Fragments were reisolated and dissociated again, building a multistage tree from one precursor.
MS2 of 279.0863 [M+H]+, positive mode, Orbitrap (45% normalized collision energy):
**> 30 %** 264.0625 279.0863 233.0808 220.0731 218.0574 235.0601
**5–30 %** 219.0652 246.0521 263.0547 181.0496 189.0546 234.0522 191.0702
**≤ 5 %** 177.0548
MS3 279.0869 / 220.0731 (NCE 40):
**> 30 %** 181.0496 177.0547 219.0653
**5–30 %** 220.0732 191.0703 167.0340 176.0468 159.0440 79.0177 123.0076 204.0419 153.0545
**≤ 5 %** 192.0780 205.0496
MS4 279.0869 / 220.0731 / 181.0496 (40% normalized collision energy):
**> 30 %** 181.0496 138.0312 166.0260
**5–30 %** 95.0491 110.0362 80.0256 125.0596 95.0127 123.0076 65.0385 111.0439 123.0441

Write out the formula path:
C14H15O6+, minus C2H3O2 gives C12H12O4+, minus C3H3 gives C9H9O4+
formula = C14H14O6
class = 1-benzopyrans
smiles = COc1cc(OC)c2c(=O)cc(CCC(=O)O)oc2c1
